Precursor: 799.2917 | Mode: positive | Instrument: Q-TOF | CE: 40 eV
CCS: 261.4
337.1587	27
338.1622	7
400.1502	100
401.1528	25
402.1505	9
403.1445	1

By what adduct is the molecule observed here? [2M+H]+
Assigned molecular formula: C21H22FN3O2S
